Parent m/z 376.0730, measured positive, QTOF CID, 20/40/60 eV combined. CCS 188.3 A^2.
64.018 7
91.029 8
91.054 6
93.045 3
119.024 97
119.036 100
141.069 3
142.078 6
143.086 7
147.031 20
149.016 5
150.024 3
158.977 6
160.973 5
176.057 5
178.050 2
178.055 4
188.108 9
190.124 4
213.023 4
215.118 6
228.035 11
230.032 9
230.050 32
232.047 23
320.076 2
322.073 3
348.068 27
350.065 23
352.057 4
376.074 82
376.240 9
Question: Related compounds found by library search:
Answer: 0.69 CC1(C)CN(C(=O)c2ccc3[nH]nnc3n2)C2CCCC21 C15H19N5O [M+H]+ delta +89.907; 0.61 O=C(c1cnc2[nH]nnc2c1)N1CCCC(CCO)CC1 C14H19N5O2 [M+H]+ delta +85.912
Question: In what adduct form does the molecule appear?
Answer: [M+H]+
Question: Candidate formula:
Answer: C17H15Cl2N5O
Question: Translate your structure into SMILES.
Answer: O=C(c1ccc2[nH]nnc2n1)N1CCC(c2c(Cl)cccc2Cl)CC1
